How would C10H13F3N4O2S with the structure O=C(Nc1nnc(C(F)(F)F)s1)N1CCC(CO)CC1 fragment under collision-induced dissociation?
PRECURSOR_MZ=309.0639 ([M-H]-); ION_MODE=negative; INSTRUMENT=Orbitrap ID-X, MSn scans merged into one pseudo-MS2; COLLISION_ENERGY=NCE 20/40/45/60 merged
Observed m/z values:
BEGIN PEAKS
* 40.0065   2
* 41.0143   15
* 41.9982   15
* 57.9755   4
* 68.0016   3
* 109.0016   19
* 112.0768   8
* 167.9845   2
* 182.0932   99
* 309.0638   100
END PEAKS
